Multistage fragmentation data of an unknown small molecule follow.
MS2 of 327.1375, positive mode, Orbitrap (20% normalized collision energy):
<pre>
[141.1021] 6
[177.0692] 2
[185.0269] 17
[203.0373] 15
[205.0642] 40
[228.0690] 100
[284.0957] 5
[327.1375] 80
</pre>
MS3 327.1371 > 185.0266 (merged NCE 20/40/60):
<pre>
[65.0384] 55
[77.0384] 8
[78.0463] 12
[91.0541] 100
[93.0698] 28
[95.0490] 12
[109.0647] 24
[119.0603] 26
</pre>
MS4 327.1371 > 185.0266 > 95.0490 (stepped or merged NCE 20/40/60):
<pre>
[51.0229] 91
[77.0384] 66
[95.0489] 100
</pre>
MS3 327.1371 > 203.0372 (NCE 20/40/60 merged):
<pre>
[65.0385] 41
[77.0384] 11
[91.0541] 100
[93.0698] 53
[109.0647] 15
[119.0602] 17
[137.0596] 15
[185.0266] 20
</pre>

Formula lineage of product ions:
C15H23N2O4S+ -(C7H14N2O)-> C8H9O3S+ -(C2H2O2S)-> C6H7O+
Adduct	[M+H]+
Formula	C15H22N2O4S
Smiles	COc1ccc(C)cc1S(=O)(=O)N(C)CC(=O)N1CCCC1
